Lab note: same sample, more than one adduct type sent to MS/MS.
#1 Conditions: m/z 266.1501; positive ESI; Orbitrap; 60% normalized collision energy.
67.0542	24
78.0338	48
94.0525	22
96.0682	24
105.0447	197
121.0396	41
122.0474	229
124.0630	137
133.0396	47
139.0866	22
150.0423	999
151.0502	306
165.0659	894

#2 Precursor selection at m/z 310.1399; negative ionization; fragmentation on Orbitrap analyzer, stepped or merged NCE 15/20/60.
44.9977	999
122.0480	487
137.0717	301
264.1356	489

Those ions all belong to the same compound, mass 265.1428 from 266.1501 as [M+H]+, 265.1417 from 310.1399 as [M+HCOO]-.
Formula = C13H19N3O3
Fragments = from the [M+HCOO]- precursor, 264.1356 C13H18N3O3-; 137.0717 C7H9N2O-; 122.0480 C6H6N2O-
Smiles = COc1ccc(NC(=O)NCC2CCCO2)c(C)n1
